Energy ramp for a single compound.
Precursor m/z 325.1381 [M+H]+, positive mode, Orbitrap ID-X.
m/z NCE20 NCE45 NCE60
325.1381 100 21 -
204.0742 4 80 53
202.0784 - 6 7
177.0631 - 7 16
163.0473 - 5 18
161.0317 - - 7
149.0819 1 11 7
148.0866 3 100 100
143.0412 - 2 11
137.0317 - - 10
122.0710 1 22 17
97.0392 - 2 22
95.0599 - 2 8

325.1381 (C14H16F3N6+) dominates at low energy and 148.0866 (C8H10N3+) at high energy.
{"formula": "C14H15F3N6", "smiles": "Cc1nc(N2CCN(c3cnccn3)CC2)cc(C(F)(F)F)n1"}
